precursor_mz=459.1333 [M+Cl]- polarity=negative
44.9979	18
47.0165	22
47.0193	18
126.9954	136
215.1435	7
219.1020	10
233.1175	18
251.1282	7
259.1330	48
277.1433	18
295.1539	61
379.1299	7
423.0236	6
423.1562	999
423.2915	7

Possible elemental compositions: C16H29F4O6P (+0.3 ppm), C24H20N6O2 (-2.1 ppm), C22H29ClO6 (-3.2 ppm); 95 CHNOPSFCl formulas within 5 ppm. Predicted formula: C22H29ClO6. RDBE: 8. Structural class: Fatty Acyls / Eicosanoids. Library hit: cloprostenol. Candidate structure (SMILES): O=C(O)CCCC=CCC1C(O)CC(O)C1C=CC(O)COc1cccc(Cl)c1. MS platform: Orbitrap ID-X. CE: NCE 20%.
